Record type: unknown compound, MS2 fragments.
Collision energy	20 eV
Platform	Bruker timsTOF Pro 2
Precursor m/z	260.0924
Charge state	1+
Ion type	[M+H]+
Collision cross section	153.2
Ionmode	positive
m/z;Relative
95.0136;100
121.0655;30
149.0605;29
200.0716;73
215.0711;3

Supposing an [M+H]+ ion, M works out to 260.0924 - 1.0073 = 259.0851 Da.
Note: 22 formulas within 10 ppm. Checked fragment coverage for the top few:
C14H13NO4 +2.6 ppm, 100%
C9H14ClN5O2 +5.9 ppm, 100%
C8H14N5O3P +6.6 ppm, 100%
C7H10FN7O3 +8.5 ppm, 99%
Rather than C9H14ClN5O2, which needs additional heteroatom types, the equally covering C14H13NO4 is selected (+2.6 ppm, RDBE 9).
Identify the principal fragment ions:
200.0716 C12H10NO2+, loss of C2H4O2
149.0605 C9H9O2+, loss of C5H5NO2
121.0655 C8H9O+, loss of C6H5NO3
95.0136 C5H3O2+, loss of C9H11NO2
Taken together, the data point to COC(=O)C(NC(=O)c1ccoc1)c1ccccc1 (C14H13NO4).
